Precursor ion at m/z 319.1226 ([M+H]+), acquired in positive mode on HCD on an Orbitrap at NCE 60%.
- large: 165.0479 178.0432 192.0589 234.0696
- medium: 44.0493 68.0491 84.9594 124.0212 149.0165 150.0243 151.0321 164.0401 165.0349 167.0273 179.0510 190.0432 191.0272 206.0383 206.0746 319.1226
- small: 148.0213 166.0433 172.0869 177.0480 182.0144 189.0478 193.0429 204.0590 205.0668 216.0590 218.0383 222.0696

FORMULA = C15H18N4O2S
GROUPS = amide, aniline nitrogen, morpholine, thiophene, pyrimidine
SMILES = C1CC1NC(=O)C1CN(c2ncnc3c(C)csc23)CCO1
